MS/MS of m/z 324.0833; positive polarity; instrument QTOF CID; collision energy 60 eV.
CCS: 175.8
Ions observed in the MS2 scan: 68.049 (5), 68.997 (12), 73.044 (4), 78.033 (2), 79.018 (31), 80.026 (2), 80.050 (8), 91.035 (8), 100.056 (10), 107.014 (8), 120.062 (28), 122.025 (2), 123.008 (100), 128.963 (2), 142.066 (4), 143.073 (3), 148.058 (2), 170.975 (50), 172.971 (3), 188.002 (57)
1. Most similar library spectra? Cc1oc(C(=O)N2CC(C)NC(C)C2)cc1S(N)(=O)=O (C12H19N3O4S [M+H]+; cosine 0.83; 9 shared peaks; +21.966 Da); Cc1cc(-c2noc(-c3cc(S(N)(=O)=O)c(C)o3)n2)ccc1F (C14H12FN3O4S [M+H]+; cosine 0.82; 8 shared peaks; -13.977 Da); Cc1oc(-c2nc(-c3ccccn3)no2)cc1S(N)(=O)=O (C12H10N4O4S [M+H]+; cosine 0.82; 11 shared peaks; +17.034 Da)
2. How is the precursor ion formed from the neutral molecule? [M+H]+
3. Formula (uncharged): C11H15F2N3O4S
4. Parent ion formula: C11H16F2N3O4S+
5. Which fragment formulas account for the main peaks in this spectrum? 188.002 C6H6NO4S+; 170.975 C6H3O4S+; 120.062 C5H8F2N+; 100.056 C5H7FN+; 79.018 C5H3O+
6. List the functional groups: amide; secondary amine; sulfonamide; piperidine; furan
7. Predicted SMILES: Cc1oc(C(=O)NC2CNCCC2(F)F)cc1S(N)(=O)=O
8. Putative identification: N-(4,4-difluoropiperidin-3-yl)-5-methyl-4-sulfamoylfuran-2-carboxamide
